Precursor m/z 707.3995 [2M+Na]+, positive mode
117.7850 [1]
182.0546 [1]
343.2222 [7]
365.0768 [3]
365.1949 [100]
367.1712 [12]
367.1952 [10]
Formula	C19H26N4O2
Rdbe	9
Instrument	Bruker timsTOF Pro 2
Collision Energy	20 eV
Ccs	264.7
